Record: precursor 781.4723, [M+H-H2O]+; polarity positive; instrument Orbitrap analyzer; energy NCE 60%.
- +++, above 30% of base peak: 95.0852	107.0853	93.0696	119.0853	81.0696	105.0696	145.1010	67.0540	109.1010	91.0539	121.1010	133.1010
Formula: C42H70O14
Smiles: CC(=CCCC(CO)C1CCC2(C)C3CCC4C(C)(C)C(OC5OC(CO)C(O)C(O)C5O)CC(O)C45CC35CCC12C)COC1OC(CO)C(O)C(O)C1O
